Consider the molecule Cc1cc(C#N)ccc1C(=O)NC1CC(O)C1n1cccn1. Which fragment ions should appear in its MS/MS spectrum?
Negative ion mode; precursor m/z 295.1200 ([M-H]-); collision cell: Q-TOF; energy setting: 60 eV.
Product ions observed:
strong (>30%): 116.0478 117.0541 169.0407
